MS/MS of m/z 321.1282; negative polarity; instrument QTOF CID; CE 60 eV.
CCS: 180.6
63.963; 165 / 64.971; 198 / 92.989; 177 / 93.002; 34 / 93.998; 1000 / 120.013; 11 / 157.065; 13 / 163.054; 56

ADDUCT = [M-H]-
NEUTRAL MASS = 322.1351
FORMULA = C16H22N2O3S
FRAGMENTS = 163.054 C5H11N2O2S-, 93.998 CH4NO2S-, 93.002 C2H5O2S-, 92.989 CH3NO2S-, 64.971 HO2S-, 63.963 O2S-
RDBE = 7
SMILES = CNS(=O)(=O)C1CCN(C(=O)Cc2ccc3c(c2)CCC3)C1
NAME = 1-[2-(2,3-dihydro-1H-inden-5-yl)acetyl]-N-methylpyrrolidine-3-sulfonamide
